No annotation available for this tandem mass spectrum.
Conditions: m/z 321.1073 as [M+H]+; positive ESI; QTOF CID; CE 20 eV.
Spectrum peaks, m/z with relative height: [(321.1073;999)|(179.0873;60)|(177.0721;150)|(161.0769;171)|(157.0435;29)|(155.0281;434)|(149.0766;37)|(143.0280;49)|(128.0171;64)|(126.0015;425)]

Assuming [M+H]+, what neutral mass results? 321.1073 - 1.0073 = 320.1000 Da.
Of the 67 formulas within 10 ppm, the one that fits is C16H17FN2O2S (+1.7 ppm, RDBE 9).
Fragment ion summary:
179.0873 C11H12FO+, loss of C5H6N2OS
177.0721 C11H10FO+, loss of C5H8N2OS
161.0769 C11H10F+, loss of C5H8N2O2S
149.0766 C10H10F+, loss of C6H8N2O2S
Suggested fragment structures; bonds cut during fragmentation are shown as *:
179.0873 *CC1CCOC1c1ccc(F)cc1
177.0721 *CC1CCOC1c1ccc(F)cc1
In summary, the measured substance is Cc1nscc1C(=O)NCC1CCOC1c1ccc(F)cc1, of composition C16H17FN2O2S.
A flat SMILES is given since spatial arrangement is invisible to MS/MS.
